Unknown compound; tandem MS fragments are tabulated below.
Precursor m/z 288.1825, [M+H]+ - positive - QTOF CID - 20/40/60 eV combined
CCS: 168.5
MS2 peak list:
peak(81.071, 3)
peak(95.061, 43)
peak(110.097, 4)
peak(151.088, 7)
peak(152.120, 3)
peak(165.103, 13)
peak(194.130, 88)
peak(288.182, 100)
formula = C15H21N5O
smiles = Cc1nnc(C23CCCC2CN(Cc2n[nH]cc2C)C3)o1
